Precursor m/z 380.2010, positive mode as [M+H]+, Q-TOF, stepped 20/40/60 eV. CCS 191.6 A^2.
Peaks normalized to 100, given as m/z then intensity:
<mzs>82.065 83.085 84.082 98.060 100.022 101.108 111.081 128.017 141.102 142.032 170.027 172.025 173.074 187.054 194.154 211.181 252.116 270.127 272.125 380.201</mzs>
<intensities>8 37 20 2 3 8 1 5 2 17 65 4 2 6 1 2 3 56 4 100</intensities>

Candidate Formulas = C19H29N3O3S (+2.0 ppm), C13H30N7O2PS (+4.7 ppm), C19H32ClF2NS (+6.6 ppm); 54 CHNOPSFCl formulas within 10 ppm
Formula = C19H29N3O3S
Groups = amide; thioether; piperidine
Smiles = Cc1nc(SCC(=O)NC2CCN(C(=O)C3CCCCC3)CC2)oc1C
